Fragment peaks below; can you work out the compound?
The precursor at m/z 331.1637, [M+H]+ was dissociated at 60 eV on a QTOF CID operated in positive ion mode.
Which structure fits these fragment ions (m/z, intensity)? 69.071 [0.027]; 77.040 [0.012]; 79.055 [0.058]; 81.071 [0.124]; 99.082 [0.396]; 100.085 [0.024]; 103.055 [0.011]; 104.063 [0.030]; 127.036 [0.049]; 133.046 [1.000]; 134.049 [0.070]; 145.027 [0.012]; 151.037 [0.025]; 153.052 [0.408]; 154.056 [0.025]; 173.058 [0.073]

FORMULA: C16H21F3N2O2
SMILES: CC(NC(=O)NCC1CCOCC1)c1ccc(C(F)(F)F)cc1
